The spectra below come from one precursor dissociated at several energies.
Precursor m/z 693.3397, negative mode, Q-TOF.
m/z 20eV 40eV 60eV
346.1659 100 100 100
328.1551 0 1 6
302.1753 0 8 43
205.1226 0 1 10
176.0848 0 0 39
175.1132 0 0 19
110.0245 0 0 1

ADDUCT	[2M-H]-
FORMULA	C19H25NO5
SMILES	CCOc1ccc(C2(CNC(=O)C3CC3C(=O)O)CCOCC2)cc1
